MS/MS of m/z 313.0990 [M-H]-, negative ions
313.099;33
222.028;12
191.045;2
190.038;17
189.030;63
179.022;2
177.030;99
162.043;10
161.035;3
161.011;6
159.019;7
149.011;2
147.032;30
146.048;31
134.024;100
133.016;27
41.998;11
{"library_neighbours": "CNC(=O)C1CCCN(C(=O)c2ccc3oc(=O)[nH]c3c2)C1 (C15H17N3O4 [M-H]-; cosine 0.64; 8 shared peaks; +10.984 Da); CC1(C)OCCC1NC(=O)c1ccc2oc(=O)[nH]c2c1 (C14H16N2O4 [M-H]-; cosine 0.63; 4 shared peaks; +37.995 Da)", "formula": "C17H15FN2O3", "fragments": "189.030 C9H5N2O3-; 177.030 C8H5N2O3-; 146.048 C8H6N2O-; 134.024 C7H4NO2-; 133.016 C7H3NO2-", "groups": "amide, benzene ring, aryl fluoride", "smiles": "CC(CNC(=O)c1cccc2[nH]c(=O)oc12)c1cccc(F)c1", "instrument": "Orbitrap ID-X", "collision_energy": "NCE 45"}
